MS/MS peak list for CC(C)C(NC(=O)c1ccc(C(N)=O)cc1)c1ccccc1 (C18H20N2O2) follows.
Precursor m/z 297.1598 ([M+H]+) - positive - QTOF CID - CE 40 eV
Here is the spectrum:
s, above 30% of base peak: 91.0549 [C7H7+]
m, 5-30%: 105.0709 / 133.1013 [C10H13+] / 148.0403 [C8H6NO2+]
w, below 5%: 105.0340 [C7H5O+] / 122.0595 [C7H8NO+]
